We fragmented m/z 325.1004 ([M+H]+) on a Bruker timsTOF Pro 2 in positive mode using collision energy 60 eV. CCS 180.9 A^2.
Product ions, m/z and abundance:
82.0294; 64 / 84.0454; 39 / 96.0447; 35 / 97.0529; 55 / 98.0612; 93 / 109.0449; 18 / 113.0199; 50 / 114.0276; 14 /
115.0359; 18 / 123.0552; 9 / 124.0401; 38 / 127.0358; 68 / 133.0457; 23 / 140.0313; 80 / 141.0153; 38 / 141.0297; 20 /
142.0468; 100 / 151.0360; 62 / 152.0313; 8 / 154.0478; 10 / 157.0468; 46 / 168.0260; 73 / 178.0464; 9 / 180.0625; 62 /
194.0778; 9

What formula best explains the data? C15H14F2N2O4. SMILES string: COC(=O)C(NC(=O)c1oc(C)nc1C)c1ccc(F)c(F)c1.
